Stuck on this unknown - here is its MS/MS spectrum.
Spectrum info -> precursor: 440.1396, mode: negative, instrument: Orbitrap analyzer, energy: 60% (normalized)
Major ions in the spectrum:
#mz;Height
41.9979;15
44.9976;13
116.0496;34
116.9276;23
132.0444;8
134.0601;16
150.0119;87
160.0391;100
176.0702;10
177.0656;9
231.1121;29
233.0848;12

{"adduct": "[M+HCOO]-", "formula": "C20H21N5O2S", "groups": "amide; aniline nitrogen; benzene ring; pyridine; piperidine; thiazole", "smiles": "O=C(CNC(=O)c1ccccc1)NC1CCN(c2nc3cccnc3s2)CC1"}
